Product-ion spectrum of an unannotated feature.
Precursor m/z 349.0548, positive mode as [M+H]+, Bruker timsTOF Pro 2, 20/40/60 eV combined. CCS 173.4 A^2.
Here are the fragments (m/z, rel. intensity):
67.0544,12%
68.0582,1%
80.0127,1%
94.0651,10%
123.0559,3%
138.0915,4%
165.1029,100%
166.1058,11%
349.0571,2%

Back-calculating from [M+H]+, 349.0548 - 1.0073 yields a neutral mass of 348.0475 Da.
Elemental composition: C16H17BrN2O2, +0.5 ppm, RDBE 9.
My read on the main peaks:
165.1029 C9H13N2O+, loss of C7H5BrO
138.0915 C8H12NO+, loss of C8H6BrNO
94.0651 C6H8N+, loss of C10H10BrNO2
67.0544 C5H7+, loss of C11H11BrN2O2
Fragments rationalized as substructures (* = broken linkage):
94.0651 *C1(C#N)CCCC1
67.0544 *C1(*)CCCC1
Pretty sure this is N#CC1(C(=O)N2CCOc3ccc(Br)cc3C2)CCCC1 - formula checks out as C16H17BrN2O2.
